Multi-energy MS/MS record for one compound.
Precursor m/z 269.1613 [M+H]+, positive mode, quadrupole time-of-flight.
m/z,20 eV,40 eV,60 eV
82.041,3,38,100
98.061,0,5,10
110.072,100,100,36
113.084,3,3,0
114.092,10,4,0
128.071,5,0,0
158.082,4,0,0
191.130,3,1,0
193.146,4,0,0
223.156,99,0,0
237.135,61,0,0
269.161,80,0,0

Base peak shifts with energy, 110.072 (C5H8N3+) first, then 82.041 (C3H4N3+) at the top of the ramp.
Major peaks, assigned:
237.135 C11H17N4O2+; 223.156 C11H19N4O+; 110.072 C5H8N3+; 98.061 C5H8NO+; 82.041 C3H4N3+
Formula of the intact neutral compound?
C12H20N4O3
Structural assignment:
CCn1ncc(CN2CCCC2(COC)C(=O)O)n1
